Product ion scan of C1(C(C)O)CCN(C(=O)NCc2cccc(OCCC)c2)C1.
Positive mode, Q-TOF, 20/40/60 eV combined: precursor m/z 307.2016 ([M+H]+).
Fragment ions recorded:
77.040  0.16 | 79.055  0.08 | 98.097  0.66 | 107.050  0.45 | 116.108  1.00 | 142.087  0.13 | 149.097  0.42 | 307.202  0.82
CCS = 180.5
